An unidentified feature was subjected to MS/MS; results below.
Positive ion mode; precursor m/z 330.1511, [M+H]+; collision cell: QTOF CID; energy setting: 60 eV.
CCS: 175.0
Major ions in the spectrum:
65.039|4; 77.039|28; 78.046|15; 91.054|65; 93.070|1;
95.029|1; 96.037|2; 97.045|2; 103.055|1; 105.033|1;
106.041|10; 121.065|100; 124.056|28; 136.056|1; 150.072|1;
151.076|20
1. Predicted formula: C19H20FNO3
2. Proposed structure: COc1ccc(CC(=O)N2CCCc3ccc(F)cc32)c(OC)c1
